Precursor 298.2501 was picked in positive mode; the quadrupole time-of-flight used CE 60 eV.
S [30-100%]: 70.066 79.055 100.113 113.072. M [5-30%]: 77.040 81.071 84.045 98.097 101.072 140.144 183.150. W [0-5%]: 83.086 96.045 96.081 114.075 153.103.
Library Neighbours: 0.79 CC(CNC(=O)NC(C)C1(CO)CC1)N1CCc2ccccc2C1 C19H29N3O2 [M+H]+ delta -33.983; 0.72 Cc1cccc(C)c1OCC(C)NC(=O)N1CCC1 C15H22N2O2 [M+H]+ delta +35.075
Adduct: [M+H]+
Formula: C16H31N3O2
Precursor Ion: C16H32N3O2+
Smiles: CC1CCN(C(C)CNC(=O)NCCC2(O)CCC2)CC1
